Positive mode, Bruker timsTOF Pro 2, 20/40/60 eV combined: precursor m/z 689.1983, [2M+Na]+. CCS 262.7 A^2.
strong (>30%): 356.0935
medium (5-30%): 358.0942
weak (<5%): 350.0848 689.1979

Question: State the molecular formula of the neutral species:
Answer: C17H19NO4S
Question: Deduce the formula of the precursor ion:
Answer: C34H38N2NaO8S2+
Question: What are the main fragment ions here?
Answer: 356.0935 C17H19NNaO4S+
